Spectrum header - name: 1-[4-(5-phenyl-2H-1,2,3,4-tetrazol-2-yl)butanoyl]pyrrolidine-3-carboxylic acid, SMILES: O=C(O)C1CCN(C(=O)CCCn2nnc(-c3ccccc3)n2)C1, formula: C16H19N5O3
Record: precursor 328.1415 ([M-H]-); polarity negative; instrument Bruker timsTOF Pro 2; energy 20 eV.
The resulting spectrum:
114.0553 389 C5H8NO2-
117.0453 37
145.0518 315 C7H5N4-
203.0825 410
232.1087 53
300.1347 795
328.1407 999 C16H18N5O3-
